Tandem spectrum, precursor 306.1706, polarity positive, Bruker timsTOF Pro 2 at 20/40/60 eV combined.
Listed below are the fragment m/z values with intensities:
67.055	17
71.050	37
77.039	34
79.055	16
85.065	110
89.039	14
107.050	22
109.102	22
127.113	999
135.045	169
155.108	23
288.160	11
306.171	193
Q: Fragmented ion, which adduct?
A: [M+H]+
Q: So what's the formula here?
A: C17H23NO4
Q: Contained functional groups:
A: carboxylic acid; amide; benzene ring
Q: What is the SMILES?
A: CC(C)(C(=O)NCc1cccc(C(=O)O)c1)C1CCCCO1
Q: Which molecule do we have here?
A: 3-{[2-methyl-2-(oxan-2-yl)propanamido]methyl}benzoic acid
